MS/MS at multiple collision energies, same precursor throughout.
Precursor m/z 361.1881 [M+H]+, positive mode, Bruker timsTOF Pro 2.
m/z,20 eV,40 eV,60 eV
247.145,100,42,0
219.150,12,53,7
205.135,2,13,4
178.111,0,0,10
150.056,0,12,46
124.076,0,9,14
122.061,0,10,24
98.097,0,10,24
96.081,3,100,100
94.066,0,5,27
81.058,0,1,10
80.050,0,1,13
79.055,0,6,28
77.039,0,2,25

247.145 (C14H19N2O2+) dominates at low energy and 96.081 (C6H10N+) at high energy.
Give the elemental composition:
C18H24N4O4
Output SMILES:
c12onc(C(=O)N3CCCCCC3c3noc(COC)n3)c1CCCC2
